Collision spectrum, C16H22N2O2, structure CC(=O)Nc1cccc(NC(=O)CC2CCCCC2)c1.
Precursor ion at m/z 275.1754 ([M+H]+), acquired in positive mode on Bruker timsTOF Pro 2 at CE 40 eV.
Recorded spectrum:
92.050 15
97.102 8
109.077 100
110.061 15
133.077 3
151.087 21
Ion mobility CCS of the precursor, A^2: 169.2
